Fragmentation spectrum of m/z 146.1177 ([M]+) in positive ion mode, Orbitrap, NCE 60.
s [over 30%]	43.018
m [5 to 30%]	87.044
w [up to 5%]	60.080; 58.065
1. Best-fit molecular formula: C7H16NO2+
2. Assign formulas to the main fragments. 87.044 C4H7O2+, 43.018 C2H3O+
3. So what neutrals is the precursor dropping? C3H9N (trimethylamine) to 87.044
4. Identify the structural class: Quaternary ammonium salts
5. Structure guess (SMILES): CC(=O)OCC[N+](C)(C)C
6. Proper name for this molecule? acetylcholine
7. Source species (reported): Homo sapiens
